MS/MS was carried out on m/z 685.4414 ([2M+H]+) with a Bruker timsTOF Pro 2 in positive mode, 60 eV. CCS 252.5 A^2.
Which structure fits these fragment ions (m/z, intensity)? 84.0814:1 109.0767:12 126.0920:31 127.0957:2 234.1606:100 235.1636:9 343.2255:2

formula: C18H26N6O
smiles: C1(Cn2cc(C3CC3)nn2)CCCN1C(=O)CCc1c(C)n[nH]c1C
